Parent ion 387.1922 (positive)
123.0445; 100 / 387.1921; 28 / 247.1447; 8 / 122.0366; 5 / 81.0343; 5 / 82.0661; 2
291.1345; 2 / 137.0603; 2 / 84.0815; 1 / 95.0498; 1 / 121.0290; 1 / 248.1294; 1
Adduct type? [M+H]+. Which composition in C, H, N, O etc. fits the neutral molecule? C21H26N2O5. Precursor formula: C21H27N2O5+. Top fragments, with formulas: 247.1447 C14H19N2O2+, 123.0445 C7H7O2+, 122.0366 C7H6O2+, 81.0343 C5H5O+. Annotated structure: o1c(C)cc(C(=O)NC2CCN(C(=O)COc3ccccc3OC)CC2)c1C. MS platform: Bruker timsTOF Pro 2. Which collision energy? stepped 20/40/60 eV. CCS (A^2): 194.5.
